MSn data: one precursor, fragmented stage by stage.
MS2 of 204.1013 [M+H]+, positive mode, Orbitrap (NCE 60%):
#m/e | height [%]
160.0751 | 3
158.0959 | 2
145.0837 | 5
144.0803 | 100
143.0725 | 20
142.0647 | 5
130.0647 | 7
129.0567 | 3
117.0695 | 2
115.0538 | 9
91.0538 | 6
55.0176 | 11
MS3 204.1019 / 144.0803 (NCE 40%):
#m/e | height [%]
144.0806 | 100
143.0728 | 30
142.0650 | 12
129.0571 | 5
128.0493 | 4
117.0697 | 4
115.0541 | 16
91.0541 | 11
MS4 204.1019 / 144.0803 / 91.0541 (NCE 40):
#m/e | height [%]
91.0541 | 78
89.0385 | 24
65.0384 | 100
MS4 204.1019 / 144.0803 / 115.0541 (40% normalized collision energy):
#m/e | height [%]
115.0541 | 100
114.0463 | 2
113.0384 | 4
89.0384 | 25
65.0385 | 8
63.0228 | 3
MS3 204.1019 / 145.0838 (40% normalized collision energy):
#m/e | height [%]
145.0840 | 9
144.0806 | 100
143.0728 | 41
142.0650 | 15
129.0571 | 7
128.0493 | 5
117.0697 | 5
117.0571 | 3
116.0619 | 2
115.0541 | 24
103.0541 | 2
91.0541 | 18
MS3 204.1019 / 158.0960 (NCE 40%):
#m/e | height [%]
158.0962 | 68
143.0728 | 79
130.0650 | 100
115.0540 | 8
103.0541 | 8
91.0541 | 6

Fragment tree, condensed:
C12H14NO2+, minus C2H4O2 gives C10H10N+, minus C3H3N gives C7H7+
C12H14NO2+, minus C2H4O2 gives C10H10N+, minus CH3N gives C9H7+
C12H14NO2+, minus CH2O2 gives C11H12N+
Question: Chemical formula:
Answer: C12H13NO2
Question: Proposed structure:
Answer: Cc1cccc2c(CCC(=O)O)c[nH]c12
